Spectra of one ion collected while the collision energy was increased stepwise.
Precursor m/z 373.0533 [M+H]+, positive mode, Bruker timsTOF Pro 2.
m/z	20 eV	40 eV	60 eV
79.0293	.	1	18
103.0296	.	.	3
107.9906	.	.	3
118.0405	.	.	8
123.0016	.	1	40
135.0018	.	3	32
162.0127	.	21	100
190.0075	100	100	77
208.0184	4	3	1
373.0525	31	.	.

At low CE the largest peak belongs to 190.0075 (C8H4N3OS+); by high CE, 162.0127 (C7H4N3S+) is largest.
{"fragments": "190.0075 C8H4N3OS+, 162.0127 C7H4N3S+, 135.0018 C6H3N2S+, 123.0016 C5H3N2S+, 79.0293 C4H3N2+", "formula": "C17H13ClN4O2S", "smiles": "CC1CN(C(=O)c2csc(-c3cnccn3)n2)c2cccc(Cl)c2O1", "name": "8-chloro-2-methyl-4-[2-(pyrazin-2-yl)-1,3-thiazole-4-carbonyl]-3,4-dihydro-2H-1,4-benzoxazine"}
